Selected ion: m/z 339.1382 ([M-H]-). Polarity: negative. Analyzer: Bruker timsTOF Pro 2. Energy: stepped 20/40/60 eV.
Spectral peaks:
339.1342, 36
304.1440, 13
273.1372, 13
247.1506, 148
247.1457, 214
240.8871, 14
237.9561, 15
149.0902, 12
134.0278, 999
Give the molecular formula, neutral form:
C16H24N2O4S
Can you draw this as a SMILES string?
COc1ccc(CC(C)CNC(=O)N2CCS(=O)(=O)CC2)cc1
Molecule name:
N-{2-[(4-methoxyphenyl)methyl]propyl}-1,1-dioxo-1lambda6-thiomorpholine-4-carboxamide
